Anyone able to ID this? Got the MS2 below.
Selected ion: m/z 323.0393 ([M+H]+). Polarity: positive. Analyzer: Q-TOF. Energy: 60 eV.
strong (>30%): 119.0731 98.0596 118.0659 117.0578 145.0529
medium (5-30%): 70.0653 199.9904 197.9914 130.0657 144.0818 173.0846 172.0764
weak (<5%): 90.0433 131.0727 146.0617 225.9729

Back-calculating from [M+H]+, 323.0393 - 1.0073 yields a neutral mass of 322.0320 Da.
The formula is C14H15BrN2O2 (+1.0 ppm, RDBE 8).
Can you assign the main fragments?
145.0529 C9H7NO+, loss of C5H9BrNO
119.0731 C8H9N+, loss of C6H7BrNO2
118.0659 C8H8N+, loss of C6H8BrNO2
117.0578 C8H7N+, loss of C6H9BrNO2
98.0596 C5H8NO+, loss of C9H8BrNO
Possible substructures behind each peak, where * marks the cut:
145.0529 *C(=O)N1CCc2cc(*)ccc21
119.0731 *c1ccc2c(c1)CCN2*
118.0659 *c1ccc2c(c1)CCN2*
117.0578 *c1ccc2c(c1)CCN2*
Taken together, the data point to 4-(5-bromo-2,3-dihydro-1H-indole-1-carbonyl)-1-methylpyrrolidin-2-one (C14H15BrN2O2; CN1CC(C(=O)N2CCc3cc(Br)ccc32)CC1=O).
